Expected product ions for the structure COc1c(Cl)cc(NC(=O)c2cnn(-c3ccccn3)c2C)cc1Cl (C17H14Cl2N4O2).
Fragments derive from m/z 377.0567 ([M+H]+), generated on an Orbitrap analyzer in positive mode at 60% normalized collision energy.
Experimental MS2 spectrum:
Dominant (above 30% of base peak) | 96.0441, 145.0395, 186.0662 [C10H8N3O+]
Intermediate (5-30%) | 78.0336 [C5H4N+], 117.0570, 119.0601, 131.0601
Minor (below 5%) | 42.0337, 130.0649, 158.0711 [C9H8N3+], 160.0869 [C9H10N3+], 189.9820 [C7H6Cl2NO+]
